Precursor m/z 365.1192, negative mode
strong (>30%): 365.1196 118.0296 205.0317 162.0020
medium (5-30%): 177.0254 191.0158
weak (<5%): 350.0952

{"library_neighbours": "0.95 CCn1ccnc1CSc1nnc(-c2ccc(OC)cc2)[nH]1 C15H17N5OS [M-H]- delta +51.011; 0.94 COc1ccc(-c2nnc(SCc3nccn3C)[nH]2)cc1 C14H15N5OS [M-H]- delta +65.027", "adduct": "[M-H]-", "candidate_formulas": "C18H18N6OS (+0.5 ppm), C13H21F2N4O4P (-1.0 ppm), C10H22F3N4O5P (-4.1 ppm), C14H24ClFN4O2S (-7.6 ppm), C15H14N10O2 (-10.0 ppm); 111 CHNOPSFCl formulas within 10 ppm", "formula": "C18H18N6OS", "smiles": "COc1ccc(-c2nnc(SCc3cn4c(C)cc(C)nc4n3)[nH]2)cc1", "instrument": "Bruker timsTOF Pro 2", "collision_energy": "stepped 20/40/60 eV", "ccs": "192.8"}
